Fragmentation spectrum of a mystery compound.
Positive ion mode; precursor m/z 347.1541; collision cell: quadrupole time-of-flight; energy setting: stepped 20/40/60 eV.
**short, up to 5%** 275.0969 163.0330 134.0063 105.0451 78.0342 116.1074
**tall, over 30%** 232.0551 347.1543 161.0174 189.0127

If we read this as [M+H]+, the neutral should be 347.1541 - 1.0073 = 346.1468 Da.
69 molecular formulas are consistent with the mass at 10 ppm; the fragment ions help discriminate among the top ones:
C11H21F3N4O5 +1.2 ppm, 99%
C17H22N4O2S +1.4 ppm, 100%
C16H24ClFN2O3 +2.5 ppm, 100%
C15H24FN2O4P +3.0 ppm, 100%
C14H20F2N4O4 +4.5 ppm, 100%
While C17H22N4O2S and C14H20F2N4O4 explain an equal share of the peaks, the assignment goes to C17H22N4O2S (+1.4 ppm, RDBE 9).
Given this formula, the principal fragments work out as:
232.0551 C11H10N3OS+, loss of C6H13NO
189.0127 C9H5N2OS+, loss of C8H18N2O
161.0174 C8H5N2S+, loss of C9H18N2O2
Fragments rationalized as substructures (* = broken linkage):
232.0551 *CCNC(=O)c1cnc(-c2ccccn2)s1
189.0127 *C(=O)c1cnc(-c2ccccn2)s1
161.0174 *c1cnc(-c2ccccn2)s1
These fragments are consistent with N-[2-(3,3-dimethylmorpholin-4-yl)ethyl]-2-(pyridin-2-yl)-1,3-thiazole-5-carboxamide, C17H22N4O2S (CC1(C)COCCN1CCNC(=O)c1cnc(-c2ccccn2)s1).
